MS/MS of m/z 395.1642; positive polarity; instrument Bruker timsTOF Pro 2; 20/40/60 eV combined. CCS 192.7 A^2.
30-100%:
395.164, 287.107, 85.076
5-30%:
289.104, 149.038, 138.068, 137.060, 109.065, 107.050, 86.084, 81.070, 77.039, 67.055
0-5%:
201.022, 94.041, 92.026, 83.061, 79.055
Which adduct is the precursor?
[M+H]+
Calc. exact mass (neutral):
394.1562
Candidate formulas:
C19H26N2O5S (+1.7 ppm), C18H28ClFO6 (+2.7 ppm), C10H25F3N8OS2 (+6.2 ppm); 127 CHNOPSFCl formulas within 10 ppm
What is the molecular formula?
C19H26N2O5S
Assigned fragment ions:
287.107 C12H19N2O4S+, 85.076 C4H9N2+, 67.055 C5H7+
Identify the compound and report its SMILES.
COc1ccc(OC)c(S(=O)(=O)N2CCN(C(=O)CC3C=CCC3)CC2)c1
